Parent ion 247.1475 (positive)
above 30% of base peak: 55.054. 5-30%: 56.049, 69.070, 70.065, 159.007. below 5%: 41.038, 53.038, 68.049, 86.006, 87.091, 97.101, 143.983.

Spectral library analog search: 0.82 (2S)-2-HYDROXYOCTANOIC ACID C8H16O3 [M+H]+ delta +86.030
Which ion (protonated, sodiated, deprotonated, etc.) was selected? [M+H]+
Which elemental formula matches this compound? C11H22N2O2S
Give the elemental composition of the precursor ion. C11H23N2O2S+
Which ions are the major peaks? 70.065 C4H8N+; 69.070 C5H9+; 55.054 C4H7+
SMILES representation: C(C1CCCCC1)S(=O)(=O)N1CCC(N)C1
Which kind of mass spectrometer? Orbitrap ID-X
Which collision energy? NCE 60%
